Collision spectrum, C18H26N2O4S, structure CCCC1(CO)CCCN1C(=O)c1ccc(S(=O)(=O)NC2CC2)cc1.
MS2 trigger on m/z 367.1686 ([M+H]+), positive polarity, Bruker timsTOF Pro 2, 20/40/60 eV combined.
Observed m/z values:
76.0319 3 C6H4+
104.0265 30 C7H4O+
109.1021 17 C8H13+
115.0553 8
117.0580 7 C8H7N+
121.0292 7 C7H5O2+
126.1283 11 C8H16N+
145.0531 5 C9H7NO+
160.0765 19 C10H10NO+
224.0381 100 C10H10NO3S+
241.0646 6
253.0644 3 C11H13N2O3S+
349.1589 39 C18H25N2O3S+
367.1695 60 C18H27N2O4S+
Ion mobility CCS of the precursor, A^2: 194.2
